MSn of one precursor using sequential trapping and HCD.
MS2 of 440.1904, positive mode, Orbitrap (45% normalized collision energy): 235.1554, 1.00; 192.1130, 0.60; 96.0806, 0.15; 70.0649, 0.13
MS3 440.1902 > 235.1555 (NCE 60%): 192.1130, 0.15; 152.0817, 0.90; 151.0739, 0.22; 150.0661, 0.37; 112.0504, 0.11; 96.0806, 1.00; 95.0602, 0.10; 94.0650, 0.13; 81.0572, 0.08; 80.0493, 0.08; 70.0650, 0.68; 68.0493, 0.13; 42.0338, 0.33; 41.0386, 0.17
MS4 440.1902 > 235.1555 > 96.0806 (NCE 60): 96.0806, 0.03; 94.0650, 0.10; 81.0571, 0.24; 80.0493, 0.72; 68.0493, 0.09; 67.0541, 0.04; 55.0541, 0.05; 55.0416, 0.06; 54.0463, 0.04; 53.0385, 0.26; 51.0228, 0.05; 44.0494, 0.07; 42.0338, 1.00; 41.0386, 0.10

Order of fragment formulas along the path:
C20H25F3N5O3+ -(C8H6F3NO2)-> C12H19N4O+ -(C6H9N3O)-> C6H10N+
{"adduct": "[M+H]+", "formula": "C20H24F3N5O3", "smiles": "Cn1nc(C2CCN(CC(=O)Nc3ccc(OC(F)(F)F)cc3)CC2)n(C2CC2)c1=O"}
